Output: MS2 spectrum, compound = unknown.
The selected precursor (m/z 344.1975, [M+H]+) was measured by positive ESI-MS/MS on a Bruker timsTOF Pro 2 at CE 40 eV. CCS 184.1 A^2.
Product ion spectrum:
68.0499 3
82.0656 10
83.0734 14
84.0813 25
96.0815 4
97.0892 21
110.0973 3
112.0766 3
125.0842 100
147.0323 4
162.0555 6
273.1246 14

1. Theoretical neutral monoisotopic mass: 343.1896
2. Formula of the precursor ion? C19H26N3O3+
3. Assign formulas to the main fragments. 273.1246 C15H17N2O3+, 125.0842 C7H11NO+, 97.0892 C6H11N+, 84.0813 C5H10N+, 83.0734 C5H9N+
4. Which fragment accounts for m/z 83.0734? C5H9N+
5. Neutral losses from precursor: C4H9N (pyrrolidine) to 273.1246
6. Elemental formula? C19H25N3O3
7. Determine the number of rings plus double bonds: 9
8. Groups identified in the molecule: amide; methoxy; tertiary amine; nitrile; benzene ring; pyrrolidine
9. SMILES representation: C1CCC(CN2CCCC2)N1C(=O)COc1ccc(C#N)cc1OC
10. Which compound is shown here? 3-methoxy-4-(2-oxo-2-{2-[(pyrrolidin-1-yl)methyl]pyrrolidin-1-yl}ethoxy)benzonitrile
